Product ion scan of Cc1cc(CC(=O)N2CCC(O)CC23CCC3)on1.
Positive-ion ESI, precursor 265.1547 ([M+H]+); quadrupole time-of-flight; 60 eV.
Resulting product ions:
mass: 77.039, 82.029, 79.055, 96.045, 91.055, 124.040, 96.081, 124.113, 105.071, 80.050, 82.066, 68.998, 67.055, 65.039, 68.049
intensity: 999, 645, 493, 403, 388, 274, 155, 75, 62, 49, 47, 43, 42, 41, 40
ion: C6H5+, C4H4NO+, C6H7+, C5H6NO+, C7H7+, C6H6NO2+, C6H10N+, C8H14N+, C8H9+, C5H6N+, C5H8N+, -, C5H7+, C5H5+, C4H6N+
